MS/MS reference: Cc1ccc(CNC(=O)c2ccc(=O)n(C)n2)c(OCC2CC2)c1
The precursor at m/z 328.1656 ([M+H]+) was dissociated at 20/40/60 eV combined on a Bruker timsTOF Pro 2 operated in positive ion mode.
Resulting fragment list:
strong (>30%): 105.070 [C8H9+] 121.065 [C8H9O+] 136.076 [C8H10NO+] 147.081 [C10H11O+] 175.112 [C12H15O+] 328.165 [C18H22N3O3+]
medium (5-30%): 77.038 [C6H5+] 91.054 [C7H7+] 93.070 [C7H9+] 109.065 [C7H9O+] 111.056 [C5H7N2O+] 119.086 [C9H11+] 133.065 [C9H9O+] 137.035 [C6H5N2O2+] 145.066 [C10H9O+] 154.062 [C6H8N3O2+] 160.088 166.062 [C7H8N3O2+] 208.109 274.119 [C14H16N3O3+]
